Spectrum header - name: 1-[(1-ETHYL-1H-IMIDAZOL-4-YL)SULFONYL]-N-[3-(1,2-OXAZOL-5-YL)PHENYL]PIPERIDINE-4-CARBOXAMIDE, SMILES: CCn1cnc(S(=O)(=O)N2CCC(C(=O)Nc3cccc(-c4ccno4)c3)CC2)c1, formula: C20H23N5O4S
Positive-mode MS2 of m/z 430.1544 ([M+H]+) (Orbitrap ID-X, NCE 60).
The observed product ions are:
peak;peak_mz;intensity;assignment
1;56.049;114;C3H6N+
2;67.054;89;C5H7+
3;82.065;164;C5H8N+
4;83.072;77;C5H9N+
5;94.065;22;C6H8N+
6;97.076;37;C5H9N2+
7;98.059;24;C5H8NO+
8;100.021;40;C4H6NS+
9;110.060;63;C6H8NO+
10;111.067;23;
11;115.032;26;C4H7N2S+
12;127.032;146;
13;143.027;104;C5H7N2OS+
14;145.042;51;C5H9N2OS+
15;159.022;47;C5H7N2O2S+
16;176.049;32;C5H10N3O2S+
17;177.032;1000;
18;188.048;433;C6H10N3O2S+
19;242.096;39;
